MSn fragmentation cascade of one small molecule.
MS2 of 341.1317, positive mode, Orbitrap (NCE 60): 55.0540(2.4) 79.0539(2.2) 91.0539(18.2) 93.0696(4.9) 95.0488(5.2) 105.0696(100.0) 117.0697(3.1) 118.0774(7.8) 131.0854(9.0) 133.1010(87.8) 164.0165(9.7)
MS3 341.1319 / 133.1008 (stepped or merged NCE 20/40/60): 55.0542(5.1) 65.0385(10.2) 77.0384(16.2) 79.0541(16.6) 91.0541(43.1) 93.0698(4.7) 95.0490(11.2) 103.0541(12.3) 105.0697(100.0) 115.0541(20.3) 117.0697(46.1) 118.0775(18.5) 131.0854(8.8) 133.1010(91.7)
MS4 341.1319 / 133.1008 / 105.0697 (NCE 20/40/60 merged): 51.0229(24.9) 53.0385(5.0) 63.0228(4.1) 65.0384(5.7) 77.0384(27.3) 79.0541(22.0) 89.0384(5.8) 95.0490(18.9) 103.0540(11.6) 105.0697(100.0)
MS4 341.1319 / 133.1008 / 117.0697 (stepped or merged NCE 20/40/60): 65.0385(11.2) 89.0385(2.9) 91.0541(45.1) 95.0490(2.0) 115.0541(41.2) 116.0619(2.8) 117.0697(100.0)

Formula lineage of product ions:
C19H21N2O2S+, minus C9H8N2O2S gives C10H13+, minus C2H4 gives C8H9+
C19H21N2O2S+, minus C9H8N2O2S gives C10H13+, minus CH4 gives C9H9+
1. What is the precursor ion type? [M+H]+
2. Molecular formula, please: C19H20N2O2S
3. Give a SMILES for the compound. CC(C)c1ccc(CNC(=O)CSc2nc3ccccc3o2)cc1
